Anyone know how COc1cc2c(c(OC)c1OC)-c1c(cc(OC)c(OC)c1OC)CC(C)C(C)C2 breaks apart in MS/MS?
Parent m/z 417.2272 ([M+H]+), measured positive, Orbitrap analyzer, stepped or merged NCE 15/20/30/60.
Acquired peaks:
MZ = 417.2278, abundance = 100 | MZ = 402.2050, abundance = 7 | MZ = 347.1493, abundance = 18 | MZ = 317.1031, abundance = 4 | MZ = 316.1312, abundance = 27 | MZ = 301.1081, abundance = 45 | MZ = 300.1005, abundance = 5 | MZ = 286.0849, abundance = 6 | MZ = 285.1131, abundance = 36 | MZ = 273.1129, abundance = 8 | MZ = 271.0972, abundance = 6 | MZ = 270.0894, abundance = 11 | MZ = 258.0892, abundance = 12 | MZ = 257.0813, abundance = 7 | MZ = 255.1021, abundance = 6 | MZ = 243.0656, abundance = 4 | MZ = 242.0943, abundance = 30 | MZ = 241.0866, abundance = 12 | MZ = 227.0707, abundance = 6 | MZ = 213.0914, abundance = 4
